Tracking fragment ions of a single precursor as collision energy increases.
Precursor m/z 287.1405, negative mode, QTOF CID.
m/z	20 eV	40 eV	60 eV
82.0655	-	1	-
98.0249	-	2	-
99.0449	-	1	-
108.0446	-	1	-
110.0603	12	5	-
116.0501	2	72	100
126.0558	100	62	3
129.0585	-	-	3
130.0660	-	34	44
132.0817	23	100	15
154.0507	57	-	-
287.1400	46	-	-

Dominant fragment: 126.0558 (C6H8NO2-) at low energy, 116.0501 (C8H6N-) at high energy.
Adduct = [M-H]-
Fragments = 154.0507 C7H8NO3-, 132.0817 C9H10N-, 130.0660 C9H8N-, 126.0558 C6H8NO2-, 116.0501 C8H6N-, 110.0603 C6H8NO-
Formula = C16H20N2O3
Name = 1-[2-(2-methyl-2,3-dihydro-1H-indol-1-yl)-2-oxoethyl]pyrrolidine-2-carboxylic acid
Smiles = CC1Cc2ccccc2N1C(=O)CN1CCCC1C(=O)O
